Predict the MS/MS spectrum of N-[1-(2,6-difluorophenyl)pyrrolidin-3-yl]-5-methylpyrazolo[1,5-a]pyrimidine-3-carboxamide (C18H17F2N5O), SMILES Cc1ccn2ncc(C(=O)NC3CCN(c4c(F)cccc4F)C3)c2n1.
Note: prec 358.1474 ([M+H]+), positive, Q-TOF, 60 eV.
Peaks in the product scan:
+++ (> 30 %) | 160.0512 [C8H6N3O+]
++ (5–30 %) | 105.0455 / 132.0566
+ (≤ 5 %) | 78.0343 [C5H4N+] / 140.0316 [C7H4F2N+] / 142.0471 [C7H6F2N+]
